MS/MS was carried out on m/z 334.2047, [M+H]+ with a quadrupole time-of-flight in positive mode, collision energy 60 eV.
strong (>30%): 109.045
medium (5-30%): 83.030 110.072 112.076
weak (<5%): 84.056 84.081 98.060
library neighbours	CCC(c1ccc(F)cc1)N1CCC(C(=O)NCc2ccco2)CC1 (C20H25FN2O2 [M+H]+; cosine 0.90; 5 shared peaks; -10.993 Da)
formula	C17H24FN5O
groups	tertiary amine, benzene ring, morpholine, aryl fluoride
smiles	CN(CCN1CCOC(c2nncn2C)C1)Cc1ccc(F)cc1
